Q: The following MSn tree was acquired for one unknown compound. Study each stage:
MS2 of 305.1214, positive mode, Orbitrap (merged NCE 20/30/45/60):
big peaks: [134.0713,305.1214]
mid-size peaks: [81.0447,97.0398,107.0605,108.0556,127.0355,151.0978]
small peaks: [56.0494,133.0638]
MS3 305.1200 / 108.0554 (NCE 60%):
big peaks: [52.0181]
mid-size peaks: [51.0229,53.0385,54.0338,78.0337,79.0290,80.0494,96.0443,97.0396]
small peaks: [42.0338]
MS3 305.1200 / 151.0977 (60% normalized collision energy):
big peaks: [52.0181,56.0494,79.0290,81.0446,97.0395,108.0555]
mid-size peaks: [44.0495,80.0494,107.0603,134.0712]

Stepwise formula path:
C15H15F2N4O+, minus C10H9F2NO gives C5H6N3+
C15H15F2N4O+, minus C8H4F2O gives C7H11N4+
1. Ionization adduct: [M+H]+
2. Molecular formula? C15H14F2N4O
3. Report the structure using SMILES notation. C1C(NC(=O)Cc2ccc(F)cc2F)CN1c1cnccn1
